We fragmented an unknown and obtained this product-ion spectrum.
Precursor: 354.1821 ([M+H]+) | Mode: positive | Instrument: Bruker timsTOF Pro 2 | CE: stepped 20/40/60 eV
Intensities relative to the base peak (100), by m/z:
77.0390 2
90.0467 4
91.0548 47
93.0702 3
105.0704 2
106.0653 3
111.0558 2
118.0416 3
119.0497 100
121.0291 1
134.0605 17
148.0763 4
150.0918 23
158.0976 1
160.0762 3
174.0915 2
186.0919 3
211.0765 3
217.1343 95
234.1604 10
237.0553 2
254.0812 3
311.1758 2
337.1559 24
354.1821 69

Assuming [M+H]+, subtracting the adduct gives 354.1821 - 1.0073 = 353.1748 Da for the neutral.
Of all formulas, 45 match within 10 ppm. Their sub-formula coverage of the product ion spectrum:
C13H23N9OS +0.6 ppm, 98%
C17H24FN3O4 -0.7 ppm, 90%
C20H23N3O3 +2.5 ppm, 99%
C15H24ClN7O +4.9 ppm, 92%
C14H24N7O2P +5.4 ppm, 92%
Most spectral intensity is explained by C20H23N3O3; it sits at +2.5 ppm with RDBE 11.
Given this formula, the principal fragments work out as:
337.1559 C20H21N2O3+, loss of ammonia (H3N)
217.1343 C13H17N2O+, loss of C7H7NO2
150.0918 C9H12NO+, loss of C11H12N2O2
148.0763 C9H10NO+, loss of C11H14N2O2
134.0605 C8H8NO+, loss of C12H16N2O2
119.0497 C8H7O+, loss of C12H17N3O2
91.0548 C7H7+, loss of C13H17N3O3; benzyl/tropylium
The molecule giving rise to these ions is CN(C(=O)c1cccc(COc2ccccc2C(N)=O)c1)C1CCNC1 (C20H23N3O3).
The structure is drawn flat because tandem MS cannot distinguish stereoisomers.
